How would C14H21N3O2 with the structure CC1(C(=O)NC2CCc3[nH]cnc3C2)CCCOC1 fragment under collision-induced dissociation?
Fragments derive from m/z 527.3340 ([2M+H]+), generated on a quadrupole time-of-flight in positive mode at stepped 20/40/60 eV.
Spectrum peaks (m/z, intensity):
strong (>30%): 264.1713 [C14H22N3O2+]
medium (5-30%): 99.0823 [C6H11O+] 121.0766 [C7H9N2+]
weak (<5%): 193.0790 194.0607
